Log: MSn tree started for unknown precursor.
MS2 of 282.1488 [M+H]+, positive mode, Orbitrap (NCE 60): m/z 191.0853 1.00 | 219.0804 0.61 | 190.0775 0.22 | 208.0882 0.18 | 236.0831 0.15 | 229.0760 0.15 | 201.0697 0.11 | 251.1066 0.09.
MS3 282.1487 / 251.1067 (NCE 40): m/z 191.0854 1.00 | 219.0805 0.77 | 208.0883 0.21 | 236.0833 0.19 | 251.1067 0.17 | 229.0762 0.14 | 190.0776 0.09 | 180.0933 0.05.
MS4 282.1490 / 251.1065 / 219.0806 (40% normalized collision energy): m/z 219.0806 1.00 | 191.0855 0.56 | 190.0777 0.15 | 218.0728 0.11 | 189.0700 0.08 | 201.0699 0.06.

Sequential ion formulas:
C18H20NO2+, minus CH5N gives C17H15O2+, minus CH4O gives C16H11O+
Composition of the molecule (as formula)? C18H19NO2. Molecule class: Alkaloids and derivatives / Aporphines. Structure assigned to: (-)-Lirinidine. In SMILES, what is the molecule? COc1cc2c3c(c1O)-c1ccccc1CC3N(C)CC2. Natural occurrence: Liriodendron tulipifera, Annona purpurea and 2 more.
